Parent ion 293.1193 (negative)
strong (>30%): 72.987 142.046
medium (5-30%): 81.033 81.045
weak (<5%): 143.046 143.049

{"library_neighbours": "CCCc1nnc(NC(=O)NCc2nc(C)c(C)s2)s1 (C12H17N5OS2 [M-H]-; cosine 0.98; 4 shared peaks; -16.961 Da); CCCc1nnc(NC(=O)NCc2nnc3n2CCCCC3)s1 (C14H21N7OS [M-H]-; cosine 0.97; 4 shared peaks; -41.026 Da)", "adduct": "[M-H]-", "candidate_formulas": "C12H24ClN2O2P (+0.6 ppm), C12H18N6OS (+1.0 ppm), C11H19F5O3 (+3.9 ppm), C9H16F6N4 (-4.6 ppm); 29 CHNOPSFCl formulas within 10 ppm", "formula": "C12H18N6OS", "fragments": "142.046 C5H8N3S-; 81.045 C4H5N2-", "smiles": "C(=O)(Nc1cnn(CCC)c1)Nc1nnc(CCC)s1", "instrument": "Bruker timsTOF Pro 2", "collision_energy": "40 eV", "ccs": "179.0"}
